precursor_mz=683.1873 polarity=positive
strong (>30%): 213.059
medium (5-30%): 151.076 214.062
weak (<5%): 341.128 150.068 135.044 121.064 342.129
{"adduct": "[2M+H]+", "formula": "C16H17F2NO3S", "precursor_ion": "C32H35F4N2O6S2+", "smiles": "COc1cc(C(C)Nc2ccc(F)c(F)c2)ccc1S(C)(=O)=O", "instrument": "Bruker timsTOF Pro 2", "collision_energy": "40 eV", "ccs": "234.6"}
